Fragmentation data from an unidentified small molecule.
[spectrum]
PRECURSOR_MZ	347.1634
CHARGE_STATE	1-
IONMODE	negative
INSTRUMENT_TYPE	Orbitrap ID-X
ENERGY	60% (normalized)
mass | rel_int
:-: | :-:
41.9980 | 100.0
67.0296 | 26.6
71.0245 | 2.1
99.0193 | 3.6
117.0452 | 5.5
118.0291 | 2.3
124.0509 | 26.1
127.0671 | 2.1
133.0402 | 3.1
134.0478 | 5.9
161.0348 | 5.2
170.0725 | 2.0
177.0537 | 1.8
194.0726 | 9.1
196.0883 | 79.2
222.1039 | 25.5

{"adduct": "[M-H]-", "neutral_mass": "348.1710", "precursor_ion": "C16H20FN6O2-", "fragments": "133.0402 C7H5N2O-, 117.0452 C7H5N2-, 67.0296 C3H3N2-, 41.9980 CNO-", "diagnostic_ions": "41.9980 = cyanate", "formula": "C16H21FN6O2", "rdbe": "9", "groups": "amide, aniline nitrogen, piperazine, imidazole, pyrimidine, aryl fluoride", "smiles": "CC(C)c1nc(N2CCN(C(=O)c3cn(C)cn3)CC2)[nH]c(=O)c1F"}
